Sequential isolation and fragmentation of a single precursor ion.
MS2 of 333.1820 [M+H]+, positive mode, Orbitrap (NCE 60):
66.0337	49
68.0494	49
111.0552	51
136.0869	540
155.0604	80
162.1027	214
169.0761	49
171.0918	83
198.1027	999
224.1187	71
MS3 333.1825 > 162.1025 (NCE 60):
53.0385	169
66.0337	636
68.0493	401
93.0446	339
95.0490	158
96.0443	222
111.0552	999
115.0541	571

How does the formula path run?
C19H21N6+ -(C10H9N3)-> C9H12N3+
Question: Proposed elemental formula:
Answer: C19H20N6
Question: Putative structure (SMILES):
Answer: Cc1ccnc(N2CCN(c3ccc(-c4ccccc4)nn3)CC2)n1
